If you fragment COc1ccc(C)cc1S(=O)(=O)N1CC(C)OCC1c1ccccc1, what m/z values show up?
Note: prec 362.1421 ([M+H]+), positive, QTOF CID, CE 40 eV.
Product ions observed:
s (above 30% of base peak) at m/z 91.0547,93.0704.
m (5-30%) at m/z 185.0271,77.0392,137.0602,109.0653,121.0654,162.1042,139.0214.
w (below 5%) at m/z 103.0546.
